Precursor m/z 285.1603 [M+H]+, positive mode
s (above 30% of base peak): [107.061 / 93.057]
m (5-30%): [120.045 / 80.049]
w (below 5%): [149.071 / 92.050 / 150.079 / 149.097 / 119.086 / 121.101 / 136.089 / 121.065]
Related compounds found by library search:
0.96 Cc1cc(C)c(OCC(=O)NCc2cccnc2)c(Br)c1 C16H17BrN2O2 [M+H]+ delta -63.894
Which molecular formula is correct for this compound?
C17H20N2O2
Fragment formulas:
149.071 C8H9N2O+; 120.045 C7H6NO+; 107.061 C6H7N2+; 93.057 C6H7N+; 80.049 C5H6N+
Candidate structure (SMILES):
Cc1cc(C)c(OCC(=O)NCc2cccnc2)c(C)c1
Instrument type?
Bruker timsTOF Pro 2
Collision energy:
40 eV
Collision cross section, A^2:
175.6
